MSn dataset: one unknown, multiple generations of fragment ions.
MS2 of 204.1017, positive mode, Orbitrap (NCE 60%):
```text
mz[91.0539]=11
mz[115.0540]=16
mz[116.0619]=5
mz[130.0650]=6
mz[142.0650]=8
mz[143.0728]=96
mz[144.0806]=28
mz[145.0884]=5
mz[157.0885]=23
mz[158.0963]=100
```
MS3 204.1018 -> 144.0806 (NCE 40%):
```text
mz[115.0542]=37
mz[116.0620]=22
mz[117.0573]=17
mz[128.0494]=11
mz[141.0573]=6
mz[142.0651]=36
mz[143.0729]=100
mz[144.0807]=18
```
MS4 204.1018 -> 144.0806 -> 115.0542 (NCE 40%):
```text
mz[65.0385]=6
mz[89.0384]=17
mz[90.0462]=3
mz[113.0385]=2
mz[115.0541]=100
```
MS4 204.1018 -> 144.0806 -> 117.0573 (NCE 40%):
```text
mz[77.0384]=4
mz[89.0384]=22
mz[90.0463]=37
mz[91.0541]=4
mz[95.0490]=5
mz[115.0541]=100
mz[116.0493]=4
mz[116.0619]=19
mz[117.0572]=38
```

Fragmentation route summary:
C12H14NO2+ -(C2H4O2)-> C10H10N+ -(CH3N)-> C9H7+
C12H14NO2+ -(C2H4O2)-> C10H10N+ -(C2H3)-> C8H7N+
- What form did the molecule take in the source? [M+H]+
- Proposed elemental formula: C12H13NO2
- SMILES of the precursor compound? Cc1ccc2[nH]c(C)c(CC(=O)O)c2c1
